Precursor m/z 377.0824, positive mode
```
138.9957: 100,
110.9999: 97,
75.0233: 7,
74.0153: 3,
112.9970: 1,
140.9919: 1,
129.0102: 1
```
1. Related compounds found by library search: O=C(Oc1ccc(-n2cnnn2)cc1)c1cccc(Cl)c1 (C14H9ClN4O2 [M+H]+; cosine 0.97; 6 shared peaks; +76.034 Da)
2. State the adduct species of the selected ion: [M+H]+
3. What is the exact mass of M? 376.0745
4. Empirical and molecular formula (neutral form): C19H18Cl2N2O2
5. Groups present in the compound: amide, benzene ring, piperidine, aryl chloride
6. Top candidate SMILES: O=C(Nc1ccc(Cl)cc1)C1CCN(C(=O)c2ccc(Cl)cc2)CC1
7. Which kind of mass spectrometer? Bruker timsTOF Pro 2
8. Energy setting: 60 eV
9. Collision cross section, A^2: 194.1
